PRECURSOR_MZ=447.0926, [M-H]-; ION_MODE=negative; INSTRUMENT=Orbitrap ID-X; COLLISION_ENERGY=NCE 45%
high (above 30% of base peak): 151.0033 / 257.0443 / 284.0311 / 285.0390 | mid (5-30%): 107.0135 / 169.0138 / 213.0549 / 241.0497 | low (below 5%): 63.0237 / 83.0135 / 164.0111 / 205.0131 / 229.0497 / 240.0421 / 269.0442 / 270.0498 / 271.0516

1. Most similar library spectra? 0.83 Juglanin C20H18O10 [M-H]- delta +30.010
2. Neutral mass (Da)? 448.1006
3. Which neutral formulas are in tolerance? C21H20O11 (-1.5 ppm), C16H19F6N2O4P (+2.7 ppm), C19H20ClF3N2O5 (-3.1 ppm), C21H22ClF4O2P (+3.7 ppm), C12H26Cl2F3N4O4P (-4.9 ppm); 177 CHNOPSFCl formulas within 5 ppm
4. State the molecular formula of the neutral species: C21H20O11
5. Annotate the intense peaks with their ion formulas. 285.0390 C15H9O6-; 284.0311 C15H8O6-; 257.0443 C14H9O5-; 151.0033 C7H3O4-; 107.0135 C6H3O2-
6. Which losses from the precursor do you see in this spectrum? C6H10O5 (an anhydrohexose) to 285.0390
7. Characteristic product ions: 151.0033 = flavonoid A-ring RDA ion (1,3A-)
8. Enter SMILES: c1(=O)c(O)c(-c2ccc(O)cc2)oc2cc(OC3OC(CO)C(O)C(O)C3O)cc(O)c12
9. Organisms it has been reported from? Sedum sarmentosum, Maclura pomifera and others
